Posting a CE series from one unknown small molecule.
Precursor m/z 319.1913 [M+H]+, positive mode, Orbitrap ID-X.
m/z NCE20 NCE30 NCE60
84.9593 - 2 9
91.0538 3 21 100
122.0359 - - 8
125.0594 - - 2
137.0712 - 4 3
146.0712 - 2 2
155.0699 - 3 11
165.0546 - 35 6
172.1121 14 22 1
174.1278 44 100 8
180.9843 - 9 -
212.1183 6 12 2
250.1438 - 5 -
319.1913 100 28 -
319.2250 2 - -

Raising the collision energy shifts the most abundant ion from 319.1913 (C20H23N4+) to 91.0538 (C7H7+).
fragments: 212.1183 C13H14N3+, 174.1278 C12H16N+, 172.1121 C12H14N+, 91.0538 C7H7+
formula: C20H22N4
smiles: c1ccccc1CN1CCC(Nc2ncnc3ccccc23)CC1
name: N-(1-benzylpiperidin-4-yl)quinazolin-4-amine
